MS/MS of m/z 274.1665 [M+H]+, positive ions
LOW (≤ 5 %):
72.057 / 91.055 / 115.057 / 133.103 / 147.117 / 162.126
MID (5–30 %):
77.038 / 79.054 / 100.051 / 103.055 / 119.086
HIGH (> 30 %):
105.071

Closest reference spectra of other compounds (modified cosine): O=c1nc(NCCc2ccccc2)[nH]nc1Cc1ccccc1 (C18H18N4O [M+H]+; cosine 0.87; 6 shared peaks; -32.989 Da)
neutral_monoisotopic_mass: 273.1590
Candidate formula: C14H19N5O
What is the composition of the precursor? C14H20N5O+
Class-specific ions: 77.038 = phenyl
Give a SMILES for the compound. Cc1cccc(C(C)(C)CNC(=O)Cn2cnnn2)c1
Instrument: Bruker timsTOF Pro 2
Energy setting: 40 eV
CCS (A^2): 167.9
